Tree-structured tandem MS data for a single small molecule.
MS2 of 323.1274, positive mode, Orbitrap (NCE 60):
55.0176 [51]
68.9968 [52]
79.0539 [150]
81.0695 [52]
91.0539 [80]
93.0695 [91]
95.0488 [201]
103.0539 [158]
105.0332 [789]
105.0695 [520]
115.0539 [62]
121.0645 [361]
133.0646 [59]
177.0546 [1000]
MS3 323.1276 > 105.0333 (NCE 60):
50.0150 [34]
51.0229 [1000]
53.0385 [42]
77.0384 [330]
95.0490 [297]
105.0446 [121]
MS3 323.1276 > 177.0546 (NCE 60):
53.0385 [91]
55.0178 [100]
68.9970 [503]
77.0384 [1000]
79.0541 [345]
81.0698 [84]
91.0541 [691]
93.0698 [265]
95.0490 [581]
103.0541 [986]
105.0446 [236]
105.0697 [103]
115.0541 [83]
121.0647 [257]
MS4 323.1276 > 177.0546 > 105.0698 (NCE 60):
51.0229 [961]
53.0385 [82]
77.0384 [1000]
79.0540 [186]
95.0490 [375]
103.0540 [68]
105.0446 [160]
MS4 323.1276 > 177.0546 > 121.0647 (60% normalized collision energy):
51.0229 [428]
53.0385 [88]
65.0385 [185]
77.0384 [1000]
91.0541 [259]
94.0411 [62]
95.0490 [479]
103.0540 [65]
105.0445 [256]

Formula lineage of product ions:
C20H19O4+ -(C13H14O3)-> C7H5O+
C20H19O4+ -(C10H10O)-> C10H9O3+ -(C2O3)-> C8H9+
C20H19O4+ -(C10H10O)-> C10H9O3+ -(C2O2)-> C8H9O+
1. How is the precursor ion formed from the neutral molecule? [M+H]+
2. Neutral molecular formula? C20H18O4
3. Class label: Organooxygen compounds
4. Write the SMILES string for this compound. CCC(Oc1ccc2c(C)cc(=O)oc2c1)C(=O)c1ccccc1
